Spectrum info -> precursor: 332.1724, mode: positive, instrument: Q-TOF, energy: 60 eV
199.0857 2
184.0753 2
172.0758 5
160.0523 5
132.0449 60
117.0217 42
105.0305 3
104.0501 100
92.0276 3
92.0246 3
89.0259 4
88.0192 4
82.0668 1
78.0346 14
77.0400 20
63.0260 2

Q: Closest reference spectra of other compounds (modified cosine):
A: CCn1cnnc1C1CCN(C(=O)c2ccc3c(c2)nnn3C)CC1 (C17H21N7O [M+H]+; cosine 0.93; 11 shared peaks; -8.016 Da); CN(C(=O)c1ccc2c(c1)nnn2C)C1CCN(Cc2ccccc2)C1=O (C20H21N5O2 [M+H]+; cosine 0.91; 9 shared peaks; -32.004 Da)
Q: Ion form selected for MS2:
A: [M+H]+
Q: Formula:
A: C16H21N5O3
Q: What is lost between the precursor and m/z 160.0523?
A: C8H16N2O2
Q: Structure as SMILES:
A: CNC(=O)C1(COC)CCCN1C(=O)c1ccc2c(c1)nnn2C
